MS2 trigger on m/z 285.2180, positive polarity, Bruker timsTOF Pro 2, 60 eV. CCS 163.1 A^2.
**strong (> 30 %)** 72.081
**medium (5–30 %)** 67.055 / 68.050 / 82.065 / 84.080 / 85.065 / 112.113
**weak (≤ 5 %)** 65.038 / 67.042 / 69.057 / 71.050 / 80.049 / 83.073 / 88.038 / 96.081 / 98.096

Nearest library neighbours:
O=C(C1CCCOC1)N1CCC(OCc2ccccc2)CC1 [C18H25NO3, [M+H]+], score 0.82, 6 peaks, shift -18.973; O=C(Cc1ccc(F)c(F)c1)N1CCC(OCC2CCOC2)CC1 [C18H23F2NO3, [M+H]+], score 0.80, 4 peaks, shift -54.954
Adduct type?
[M+H]+
Which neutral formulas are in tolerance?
C15H28N2O3 (+2.6 ppm), C13H25FN6 (-6.2 ppm), C15H28F4 (-7.0 ppm), C8H25FN8O2 (+8.0 ppm)
Elemental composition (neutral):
C15H28N2O3
Equivalents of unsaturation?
3
Notes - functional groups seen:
amide; tertiary amine; pyrrolidine
Structure, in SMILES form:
CCN(C)CC1CCN(C(=O)COCC2CCCO2)C1
